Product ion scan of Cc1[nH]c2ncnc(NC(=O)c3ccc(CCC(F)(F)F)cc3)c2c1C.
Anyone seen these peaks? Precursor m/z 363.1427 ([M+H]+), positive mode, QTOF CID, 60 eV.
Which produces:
+++ > 30 % at m/z 109.0451.
++ 5–30 % at m/z 146.0717 [C8H8N3+] 173.0575 [C9H8F3+] 201.0527 [C10H8F3O+].
+ ≤ 5 % at m/z 83.0289 119.0607.
